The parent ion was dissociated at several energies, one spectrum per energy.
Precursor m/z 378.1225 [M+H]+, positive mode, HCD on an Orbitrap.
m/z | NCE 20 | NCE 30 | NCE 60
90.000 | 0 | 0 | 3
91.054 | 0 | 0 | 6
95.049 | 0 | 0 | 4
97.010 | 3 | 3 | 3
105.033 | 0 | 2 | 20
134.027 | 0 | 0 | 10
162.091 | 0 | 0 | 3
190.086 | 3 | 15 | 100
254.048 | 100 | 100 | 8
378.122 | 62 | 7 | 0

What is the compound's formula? C16H19N5O4S. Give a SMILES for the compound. O=C(c1ccc(S(=O)(=O)N2CCOCC2)cc1)N1CC(n2nccn2)C1.
